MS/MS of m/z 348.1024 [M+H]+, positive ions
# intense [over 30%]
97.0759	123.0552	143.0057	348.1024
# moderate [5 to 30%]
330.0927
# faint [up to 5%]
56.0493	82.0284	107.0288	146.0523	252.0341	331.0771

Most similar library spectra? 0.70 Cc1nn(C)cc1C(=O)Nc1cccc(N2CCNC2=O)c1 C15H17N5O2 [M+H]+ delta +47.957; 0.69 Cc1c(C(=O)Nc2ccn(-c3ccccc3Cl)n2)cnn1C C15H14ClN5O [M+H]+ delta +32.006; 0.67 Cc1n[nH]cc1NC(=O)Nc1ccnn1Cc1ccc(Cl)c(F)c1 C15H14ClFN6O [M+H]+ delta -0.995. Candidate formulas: C16H15ClFN5O (+0.6 ppm), C14H22NO5PS (-1.5 ppm), C8H22ClN7O2S2 (-3.9 ppm), C11H23FNO6PS (-4.8 ppm); 43 CHNOPSFCl formulas within 5 ppm. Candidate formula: C16H15ClFN5O. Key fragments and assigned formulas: 330.0927 C16H14ClFN5+, 143.0057 C7H5ClF+, 123.0552 C6H7N2O+, 97.0759 C5H9N2+. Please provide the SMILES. Cc1nn(C)cc1C(=O)Nc1ccn(Cc2c(F)cccc2Cl)n1. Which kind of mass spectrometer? Orbitrap ID-X. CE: NCE 20/30/60 merged.
